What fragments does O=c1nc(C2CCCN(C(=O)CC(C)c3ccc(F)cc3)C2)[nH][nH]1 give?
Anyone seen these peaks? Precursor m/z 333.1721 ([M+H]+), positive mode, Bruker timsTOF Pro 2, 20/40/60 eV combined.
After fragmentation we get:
169.109: 100; 333.173: 63; 140.082: 59; 123.061: 37; 103.055: 22; 77.039: 6; 170.118: 3; 152.082: 3; 98.035: 3
CCS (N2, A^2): 173.3
